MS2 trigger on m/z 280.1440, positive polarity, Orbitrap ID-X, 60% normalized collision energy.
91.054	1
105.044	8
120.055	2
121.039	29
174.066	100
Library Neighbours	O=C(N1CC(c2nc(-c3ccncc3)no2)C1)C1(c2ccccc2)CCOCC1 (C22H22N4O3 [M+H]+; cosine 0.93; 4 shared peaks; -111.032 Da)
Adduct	[M+H]+
Formula	C17H17N3O
Groups	benzene ring; pyridine
Smiles	CCC(Cc1ccccc1)c1nc(-c2cccnc2)no1
